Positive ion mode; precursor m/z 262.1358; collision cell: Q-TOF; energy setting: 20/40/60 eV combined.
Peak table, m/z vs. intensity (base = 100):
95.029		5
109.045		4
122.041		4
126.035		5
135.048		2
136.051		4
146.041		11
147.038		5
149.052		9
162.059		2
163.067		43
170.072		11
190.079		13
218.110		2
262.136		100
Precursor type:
[M+H]+
Possible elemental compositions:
C16H20ClN (+0.4 ppm), C11H17F2N3O2 (-1.4 ppm), C14H16FN3O (+3.0 ppm), C8H18F3N3O3 (-5.8 ppm); 13 CHNOPSFCl formulas within 10 ppm
Write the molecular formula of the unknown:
C14H16FN3O
Give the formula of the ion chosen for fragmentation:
C14H17FN3O+
What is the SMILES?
CC1(C)CN(c2ncnc3cccc(F)c23)CCO1
